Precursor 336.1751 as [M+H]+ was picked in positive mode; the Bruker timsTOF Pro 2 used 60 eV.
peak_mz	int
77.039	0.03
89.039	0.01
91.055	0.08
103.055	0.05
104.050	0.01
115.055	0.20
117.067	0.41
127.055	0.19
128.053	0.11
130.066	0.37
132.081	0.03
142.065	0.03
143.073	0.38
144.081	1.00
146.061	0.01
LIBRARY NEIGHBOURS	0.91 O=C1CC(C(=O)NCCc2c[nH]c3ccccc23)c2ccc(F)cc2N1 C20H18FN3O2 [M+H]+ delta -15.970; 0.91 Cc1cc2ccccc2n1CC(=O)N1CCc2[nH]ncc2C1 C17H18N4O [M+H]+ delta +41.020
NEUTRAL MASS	335.1667
CANDIDATE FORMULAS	C10H25N9S2 (+1.2 ppm), C17H25N3O2S (+3.2 ppm), C19H26ClNO2 (+7.8 ppm), C9H24ClF2N7O2 (+9.0 ppm); 35 CHNOPSFCl formulas within 10 ppm
FORMULA	C17H25N3O2S
DIAGNOSTIC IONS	130.066 = indolylmethyl (quinolinium); 77.039 = phenyl
RDBE	7
SMILES	O=S(=O)(NCCc1c[nH]c2ccccc12)N(C)C1CCCCC1
